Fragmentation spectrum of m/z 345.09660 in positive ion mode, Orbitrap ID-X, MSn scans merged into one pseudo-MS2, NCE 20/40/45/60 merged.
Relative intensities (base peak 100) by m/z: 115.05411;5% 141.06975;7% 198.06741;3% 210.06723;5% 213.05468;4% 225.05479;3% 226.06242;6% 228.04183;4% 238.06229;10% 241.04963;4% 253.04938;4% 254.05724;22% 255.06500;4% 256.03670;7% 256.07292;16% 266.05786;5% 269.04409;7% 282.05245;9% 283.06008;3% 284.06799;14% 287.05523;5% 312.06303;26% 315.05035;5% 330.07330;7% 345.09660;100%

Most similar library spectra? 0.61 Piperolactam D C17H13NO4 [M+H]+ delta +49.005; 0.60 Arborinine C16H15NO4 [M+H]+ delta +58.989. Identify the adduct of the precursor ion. [M+H]+. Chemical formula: C18H16O7. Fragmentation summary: 312.06303 C17H12O6+, 256.07292 C15H12O4+, 254.05724 C15H10O4+. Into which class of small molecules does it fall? Anthracenes. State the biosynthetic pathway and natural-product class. Polyketides; Polycyclic aromatic polyketides; Anthraquinones and anthrones. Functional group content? ketone, phenol, methoxy, benzene ring. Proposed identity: Obtusin. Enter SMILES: COc1cc2c(c(O)c1OC)C(=O)c1c(cc(C)c(O)c1OC)C2=O. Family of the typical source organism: Fabaceae.
